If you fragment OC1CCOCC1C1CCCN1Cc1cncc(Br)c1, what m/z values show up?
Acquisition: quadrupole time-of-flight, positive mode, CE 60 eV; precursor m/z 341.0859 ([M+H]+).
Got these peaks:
• 77.0398:2 <C6H5+>
• 79.0554:4 <C6H7+>
• 90.0346:17 <C6H4N+>
• 91.0422:23 <C6H5N+>
• 93.0580:4 <C6H7N+>
• 116.9338:4
• 142.9498:25
• 169.9608:100 <C6H5BrN+>
• 171.9768:6 <C6H7BrN+>
CCS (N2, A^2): 169.4
